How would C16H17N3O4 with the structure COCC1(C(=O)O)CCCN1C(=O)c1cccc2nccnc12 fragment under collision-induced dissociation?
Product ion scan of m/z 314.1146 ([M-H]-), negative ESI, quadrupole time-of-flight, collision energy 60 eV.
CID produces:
117.047:9 127.031:12[C8H3N2-] 128.038:14[C8H4N2-] 129.046:41[C8H5N2-] 129.058:8[C6H9O3-] 156.033:100[C9H4N2O-] 168.056:7 169.040:29[C10H5N2O-] 182.036:13[C10H4N3O-] 182.049:13[C11H6N2O-] 193.078:14 194.073:10[C12H8N3-] 208.088:13[C13H10N3-] 209.071:12 218.072:11 222.066:24
